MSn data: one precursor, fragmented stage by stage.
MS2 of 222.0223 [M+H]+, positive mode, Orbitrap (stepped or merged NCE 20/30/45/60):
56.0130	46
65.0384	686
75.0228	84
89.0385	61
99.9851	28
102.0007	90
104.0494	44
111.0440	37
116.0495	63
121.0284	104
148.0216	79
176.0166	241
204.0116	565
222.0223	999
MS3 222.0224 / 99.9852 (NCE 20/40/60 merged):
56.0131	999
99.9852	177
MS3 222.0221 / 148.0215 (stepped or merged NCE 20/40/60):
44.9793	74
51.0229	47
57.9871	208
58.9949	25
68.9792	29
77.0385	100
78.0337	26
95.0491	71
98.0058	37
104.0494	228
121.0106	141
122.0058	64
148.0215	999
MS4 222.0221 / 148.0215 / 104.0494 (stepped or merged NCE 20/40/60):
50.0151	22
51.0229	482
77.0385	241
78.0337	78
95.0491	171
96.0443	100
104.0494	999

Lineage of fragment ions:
C10H8NO3S+, minus C7H6O2 gives C3H2NOS+
C10H8NO3S+, minus C2H2O3 gives C8H6NS+, minus CS gives C7H6N+
Q: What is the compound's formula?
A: C10H7NO3S
Q: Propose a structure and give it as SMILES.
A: O=C(O)c1cccc(Oc2nccs2)c1
